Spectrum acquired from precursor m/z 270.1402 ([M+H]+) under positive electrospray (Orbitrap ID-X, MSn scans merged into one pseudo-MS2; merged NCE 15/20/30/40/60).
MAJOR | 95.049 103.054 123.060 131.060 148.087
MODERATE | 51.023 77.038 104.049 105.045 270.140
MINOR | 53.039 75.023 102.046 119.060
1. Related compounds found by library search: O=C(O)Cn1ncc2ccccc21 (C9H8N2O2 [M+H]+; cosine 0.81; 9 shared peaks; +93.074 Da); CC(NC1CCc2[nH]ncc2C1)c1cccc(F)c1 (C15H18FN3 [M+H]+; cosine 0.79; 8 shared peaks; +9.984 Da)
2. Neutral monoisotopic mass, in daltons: 269.1328
3. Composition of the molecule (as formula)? C16H16FN3
4. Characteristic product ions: 77.038 = phenyl
5. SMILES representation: CC(NCc1ccc2cn[nH]c2c1)c1ccccc1F
